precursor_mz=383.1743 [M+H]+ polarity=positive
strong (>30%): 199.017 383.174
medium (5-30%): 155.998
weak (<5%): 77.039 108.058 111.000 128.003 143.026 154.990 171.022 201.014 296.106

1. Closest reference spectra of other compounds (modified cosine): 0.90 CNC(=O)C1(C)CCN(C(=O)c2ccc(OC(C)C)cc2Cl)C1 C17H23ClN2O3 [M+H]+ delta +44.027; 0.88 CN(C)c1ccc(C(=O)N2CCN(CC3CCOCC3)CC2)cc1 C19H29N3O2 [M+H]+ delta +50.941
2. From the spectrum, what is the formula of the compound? C19H27ClN2O4
3. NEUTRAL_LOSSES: C4H9NO (morpholine) to 296.106
4. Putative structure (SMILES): COc1cc(C(=O)N2CCC(CN3CCOCC3)CC2)cc(Cl)c1OC
5. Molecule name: 4-{[1-(3-chloro-4,5-dimethoxybenzoyl)piperidin-4-yl]methyl}morpholine
6. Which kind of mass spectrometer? Bruker timsTOF Pro 2
7. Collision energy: 20/40/60 eV combined
8. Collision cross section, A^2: 188.7
